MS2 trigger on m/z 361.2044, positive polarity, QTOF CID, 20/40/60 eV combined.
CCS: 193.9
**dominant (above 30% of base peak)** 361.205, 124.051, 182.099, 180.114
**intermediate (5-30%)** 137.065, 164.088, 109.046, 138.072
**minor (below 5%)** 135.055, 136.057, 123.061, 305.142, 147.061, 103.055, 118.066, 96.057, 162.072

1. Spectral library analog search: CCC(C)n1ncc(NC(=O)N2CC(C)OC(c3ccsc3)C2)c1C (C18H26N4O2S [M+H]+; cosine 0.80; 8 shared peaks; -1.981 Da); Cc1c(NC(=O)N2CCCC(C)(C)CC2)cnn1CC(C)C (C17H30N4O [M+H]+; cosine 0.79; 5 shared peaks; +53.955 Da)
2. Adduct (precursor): [M+H]+
3. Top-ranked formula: C19H25FN4O2
4. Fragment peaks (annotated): 182.099 C10H13FNO+; 164.088 C10H11FN+; 138.072 C8H9FN+; 137.065 C8H8FN+; 136.057 C8H7FN+; 135.055 C7H7N2O+; 123.061 C8H8F+; 109.046 C7H6F+
5. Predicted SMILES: CCC(C)n1nc(NC(=O)N2CCOC(c3ccc(F)cc3)C2)cc1C
